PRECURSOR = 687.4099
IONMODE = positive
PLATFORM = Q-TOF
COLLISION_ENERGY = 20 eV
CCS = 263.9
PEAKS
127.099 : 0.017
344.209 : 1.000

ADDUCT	[2M+H]+
FORMULA	C18H25N5O2
FRAGMENTS	344.209 C18H26N5O2+
SMILES	CCn1cnnc1CNC(=O)NCc1ccc(OC2CCCC2)cc1
